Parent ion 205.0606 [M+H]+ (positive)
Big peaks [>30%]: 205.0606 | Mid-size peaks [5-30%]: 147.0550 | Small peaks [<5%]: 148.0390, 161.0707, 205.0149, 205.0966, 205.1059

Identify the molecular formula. C10H8N2O3. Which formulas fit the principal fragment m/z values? 147.0550 C8H7N2O+. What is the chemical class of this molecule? Organoheterocyclic compounds > Diazanaphthalenes. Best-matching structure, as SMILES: O=C(O)Cn1cnc2ccccc2c1=O. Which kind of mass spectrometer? Orbitrap ID-X. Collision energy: 20% (normalized).
